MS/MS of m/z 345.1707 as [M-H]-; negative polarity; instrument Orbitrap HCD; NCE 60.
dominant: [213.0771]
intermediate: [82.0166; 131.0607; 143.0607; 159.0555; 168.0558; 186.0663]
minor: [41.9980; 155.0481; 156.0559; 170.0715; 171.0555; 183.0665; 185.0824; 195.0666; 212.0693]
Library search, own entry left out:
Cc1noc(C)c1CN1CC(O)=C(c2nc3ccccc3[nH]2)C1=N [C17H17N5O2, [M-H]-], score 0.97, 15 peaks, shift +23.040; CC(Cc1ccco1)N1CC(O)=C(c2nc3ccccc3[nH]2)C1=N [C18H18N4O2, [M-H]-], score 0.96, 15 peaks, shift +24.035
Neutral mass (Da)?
346.1794
Candidate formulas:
C18H28F2O2S (+0.5 ppm), C12H28ClFN4O4 (-1.0 ppm), C10H24F2N6O5 (+1.0 ppm), C21H22N4O (-4.0 ppm); 24 CHNOPSFCl formulas within 5 ppm
What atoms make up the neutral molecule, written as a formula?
C21H22N4O
From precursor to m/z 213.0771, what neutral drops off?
C10H12
Resolved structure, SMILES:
CC(CCc1ccccc1)N1CC(O)=C(c2nc3ccccc3[nH]2)C1=N
